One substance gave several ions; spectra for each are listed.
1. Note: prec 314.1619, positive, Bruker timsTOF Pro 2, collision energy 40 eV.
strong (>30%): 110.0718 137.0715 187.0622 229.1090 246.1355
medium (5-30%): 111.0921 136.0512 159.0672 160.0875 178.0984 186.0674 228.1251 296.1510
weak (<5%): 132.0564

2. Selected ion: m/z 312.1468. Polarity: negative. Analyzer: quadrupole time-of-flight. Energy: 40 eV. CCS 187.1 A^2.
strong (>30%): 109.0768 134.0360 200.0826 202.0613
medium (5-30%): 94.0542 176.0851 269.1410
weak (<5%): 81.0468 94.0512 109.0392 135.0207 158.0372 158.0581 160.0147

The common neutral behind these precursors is 313.1546 from 314.1619 as [M+H]+; 313.1541 from 312.1468 as [M-H]-.
1. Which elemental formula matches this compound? C16H19N5O2
2. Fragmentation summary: from the [M+H]+ precursor, 246.1355 C12H16N5O+, 229.1090 C12H13N4O+, 187.0622 C9H7N4O+, 137.0715 C7H9N2O+, 110.0718 C5H8N3+
3. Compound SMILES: CC(C)c1cc(C(=O)Nc2ccc(NC(=O)C3CC3)nc2)n[nH]1
4. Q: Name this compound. N-(6-cyclopropaneamidopyridin-3-yl)-5-(propan-2-yl)-1H-pyrazole-3-carboxamide
